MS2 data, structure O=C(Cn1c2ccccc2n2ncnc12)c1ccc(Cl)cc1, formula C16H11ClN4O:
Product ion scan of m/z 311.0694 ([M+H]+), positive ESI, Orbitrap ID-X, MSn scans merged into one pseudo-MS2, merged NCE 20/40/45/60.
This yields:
#mass	Relative (%)
311.0692	100
171.0664	67
125.0151	42
158.0585	36
138.9944	29
75.0228	25
139.0057	17
77.0259	15
